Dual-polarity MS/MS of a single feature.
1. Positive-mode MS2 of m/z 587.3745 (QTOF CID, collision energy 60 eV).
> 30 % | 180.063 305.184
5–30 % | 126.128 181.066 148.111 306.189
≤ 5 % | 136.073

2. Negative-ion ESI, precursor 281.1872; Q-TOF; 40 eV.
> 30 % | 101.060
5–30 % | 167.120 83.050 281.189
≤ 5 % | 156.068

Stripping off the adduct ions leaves 282.1926 from 587.3745 as [2M+Na]+, 282.1945 from 281.1872 as [M-H]-.
Question: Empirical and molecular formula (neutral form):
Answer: C15H26N2O3
Question: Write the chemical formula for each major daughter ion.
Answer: from the [M-H]- precursor, 167.120 C9H15N2O-, 156.068 C7H10NO3-, 101.060 C5H9O2-, 83.050 C5H7O-
Question: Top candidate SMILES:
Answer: CC(C)C(CNC(=O)N1CCC(C2CC2)CC1)C(=O)O
Question: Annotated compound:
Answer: 2-{[(4-cyclopropylpiperidine-1-carbonyl)amino]methyl}-3-methylbutanoic acid
